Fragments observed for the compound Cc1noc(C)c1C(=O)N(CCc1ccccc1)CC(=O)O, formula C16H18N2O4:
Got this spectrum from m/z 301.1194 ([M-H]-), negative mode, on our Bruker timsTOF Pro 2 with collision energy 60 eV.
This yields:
strong (>30%): 65.9983 [C3NO-] 81.0213 94.0293 [C5H4NO-] 96.0451 [C5H6NO-] 136.0403 [C7H6NO2-]
medium (5-30%): 69.0337 82.0296 [C4H4NO-] 109.0399 [C5H5N2O-] 116.0511 [C8H6N-] 122.0248 [C6H4NO2-] 123.0200 123.0332 [C6H5NO2-] 134.0498 [C7H6N2O-] 137.0371 [C6H5N2O2-] 137.0492 [C7H7NO2-] 153.0672 [C7H9N2O2-]
weak (<5%): 84.0446 [C4H6NO-] 91.0531 133.0405 [C7H5N2O-] 151.0502 [C7H7N2O2-]
